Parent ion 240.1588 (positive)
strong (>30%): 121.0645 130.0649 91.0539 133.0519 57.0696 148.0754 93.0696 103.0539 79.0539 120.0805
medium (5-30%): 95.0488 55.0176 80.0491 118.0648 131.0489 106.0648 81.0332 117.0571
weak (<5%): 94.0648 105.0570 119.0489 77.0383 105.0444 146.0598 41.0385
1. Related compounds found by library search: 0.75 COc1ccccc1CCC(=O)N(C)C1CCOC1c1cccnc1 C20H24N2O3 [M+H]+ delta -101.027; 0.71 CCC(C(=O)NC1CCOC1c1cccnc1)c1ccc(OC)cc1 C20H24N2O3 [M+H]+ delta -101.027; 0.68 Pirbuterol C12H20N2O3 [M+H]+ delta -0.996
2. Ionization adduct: [M+H]+
3. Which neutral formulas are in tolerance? C11H23F2NS (-1.7 ppm), C13H21NO3 (-2.6 ppm), C6H18FN7O2 (+3.9 ppm); 5 CHNOPSFCl formulas within 5 ppm
4. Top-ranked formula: C13H21NO3
5. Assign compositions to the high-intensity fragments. 133.0519 C8H7NO+, 130.0649 C9H8N+, 121.0645 C8H9O+, 91.0539 C7H7+, 57.0696 C4H9+
6. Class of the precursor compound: Benzene and substituted derivatives / Benzyl alcohols
7. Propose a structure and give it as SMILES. CC(C)(C)NCC(O)c1ccc(O)c(CO)c1
8. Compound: Salbutamol
9. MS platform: Orbitrap ID-X
10. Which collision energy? NCE 60%
